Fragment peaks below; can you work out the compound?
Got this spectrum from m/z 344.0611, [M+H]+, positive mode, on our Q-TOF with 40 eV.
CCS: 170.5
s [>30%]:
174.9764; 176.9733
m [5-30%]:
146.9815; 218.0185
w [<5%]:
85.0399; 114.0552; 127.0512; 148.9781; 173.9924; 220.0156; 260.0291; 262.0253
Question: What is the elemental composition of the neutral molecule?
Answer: C14H12ClF2N3O3
Question: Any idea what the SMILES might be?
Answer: Cc1nnc(C2CN(C(=O)c3cc(F)c(Cl)cc3F)CCO2)o1
